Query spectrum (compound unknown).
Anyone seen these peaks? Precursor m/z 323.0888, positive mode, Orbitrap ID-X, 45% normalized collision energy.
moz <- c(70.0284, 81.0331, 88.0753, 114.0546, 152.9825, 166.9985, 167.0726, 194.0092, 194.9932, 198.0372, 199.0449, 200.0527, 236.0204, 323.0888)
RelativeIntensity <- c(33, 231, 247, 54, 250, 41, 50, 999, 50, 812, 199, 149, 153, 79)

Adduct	[M+H]+
Formula	C15H18N2O2S2
Smiles	Cc1nc(-c2cccs2)c(CCC(=O)N2CCOCC2)s1
